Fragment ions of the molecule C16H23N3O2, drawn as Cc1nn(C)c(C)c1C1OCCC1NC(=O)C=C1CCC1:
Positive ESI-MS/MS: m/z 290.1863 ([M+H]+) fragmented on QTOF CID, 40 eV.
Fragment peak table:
95.0499 100 C6H7O+
196.1455 40 C10H18N3O+
166.1350 32 C9H16N3+
178.1351 26 C10H16N3+
123.0927 24 C7H11N2+
111.0927 20 C6H11N2+
161.1085 13 C10H13N2+
109.0767 13 C6H9N2+
149.1086 10 C9H13N2+
137.1081 7 C8H13N2+
86.0611 6 C4H8NO+
151.0876 4 C8H11N2O+
67.0183 4 C4H3O+
135.0930 3 C8H11N2+
146.0851 3 C9H10N2+
141.1032 3 C7H13N2O+
163.1118 3
180.1029 2 C10H14NO2+
139.0870 2 C7H11N2O+
Ion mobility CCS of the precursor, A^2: 170.7
